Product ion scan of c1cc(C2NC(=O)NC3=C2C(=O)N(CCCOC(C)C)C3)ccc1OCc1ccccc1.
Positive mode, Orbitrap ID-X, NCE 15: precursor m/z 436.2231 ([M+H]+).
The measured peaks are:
Intense [30-100%] at m/z 252.134 [C12H18N3O3+].
Moderate [5-30%] at m/z 192.077 [C9H10N3O2+] / 210.088 [C9H12N3O3+] / 376.166 [C22H22N3O3+] / 436.224 [C25H30N3O4+].
